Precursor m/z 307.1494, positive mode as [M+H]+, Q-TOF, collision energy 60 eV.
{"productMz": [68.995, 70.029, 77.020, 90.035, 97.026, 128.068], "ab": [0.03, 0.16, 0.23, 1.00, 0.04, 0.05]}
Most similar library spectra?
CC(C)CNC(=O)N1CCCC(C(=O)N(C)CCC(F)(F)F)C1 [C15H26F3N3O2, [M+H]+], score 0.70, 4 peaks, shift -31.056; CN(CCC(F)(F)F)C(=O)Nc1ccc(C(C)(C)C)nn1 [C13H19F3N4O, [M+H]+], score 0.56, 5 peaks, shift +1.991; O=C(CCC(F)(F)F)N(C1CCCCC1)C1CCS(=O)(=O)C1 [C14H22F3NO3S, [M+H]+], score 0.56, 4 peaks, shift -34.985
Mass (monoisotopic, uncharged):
306.1416
Molecular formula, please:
C11H17F3N6O
What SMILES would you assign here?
FC(F)(F)CCN(C)C(=O)NC(C)c1nnnn1C1CC1
Exam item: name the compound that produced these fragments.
1-[1-(1-cyclopropyl-1H-1,2,3,4-tetrazol-5-yl)ethyl]-3-methyl-3-(3,3,3-trifluoropropyl)urea
